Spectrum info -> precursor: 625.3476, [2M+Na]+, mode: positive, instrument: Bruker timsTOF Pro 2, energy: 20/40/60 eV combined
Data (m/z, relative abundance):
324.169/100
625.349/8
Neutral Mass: 301.1790
Formula: C17H23N3O2
Fragments: 324.169 C17H23N3NaO2+
